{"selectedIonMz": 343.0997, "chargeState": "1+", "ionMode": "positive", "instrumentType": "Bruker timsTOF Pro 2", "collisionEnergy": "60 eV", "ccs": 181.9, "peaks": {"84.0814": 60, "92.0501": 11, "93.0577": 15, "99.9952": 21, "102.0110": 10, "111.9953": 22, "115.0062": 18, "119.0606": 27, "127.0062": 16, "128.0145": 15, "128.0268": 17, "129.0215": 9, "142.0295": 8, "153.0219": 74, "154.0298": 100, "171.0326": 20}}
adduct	[M+H]+
formula	C14H19ClN4O2S
groups	nitrile; sulfonamide; pyridine; piperidine; aryl chloride
smiles	CC(CC#N)NS(=O)(=O)c1cnc(N2CCCCC2)c(Cl)c1
